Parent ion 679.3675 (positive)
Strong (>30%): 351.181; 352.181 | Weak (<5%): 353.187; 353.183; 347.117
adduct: [2M+Na]+
formula: C18H24N4O2
rdbe: 9
instrument: Bruker timsTOF Pro 2
collision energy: 20 eV
ccs: 249.0
